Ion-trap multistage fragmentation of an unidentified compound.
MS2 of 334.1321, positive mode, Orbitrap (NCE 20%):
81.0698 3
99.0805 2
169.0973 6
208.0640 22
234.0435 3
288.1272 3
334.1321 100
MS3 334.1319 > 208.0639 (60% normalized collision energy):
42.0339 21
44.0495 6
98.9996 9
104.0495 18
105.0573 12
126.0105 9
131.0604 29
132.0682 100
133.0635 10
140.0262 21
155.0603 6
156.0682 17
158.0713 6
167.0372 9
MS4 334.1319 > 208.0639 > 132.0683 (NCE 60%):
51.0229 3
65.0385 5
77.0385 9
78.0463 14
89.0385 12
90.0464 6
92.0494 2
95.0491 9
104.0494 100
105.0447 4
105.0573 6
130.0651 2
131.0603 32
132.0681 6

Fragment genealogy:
C17H21ClN3O2+ -(C7H10O2)-> C10H11ClN3+
Precursor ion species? [M+H]+
Molecular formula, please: C17H20ClN3O2
Identify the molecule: N-[1-(4-chlorophenyl)-3-methyl-1H-pyrazol-5-yl]-5,5-dimethyloxolane-2-carboxamide
Output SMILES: C1CC(C(=O)Nc2cc(C)nn2-c2ccc(Cl)cc2)OC1(C)C
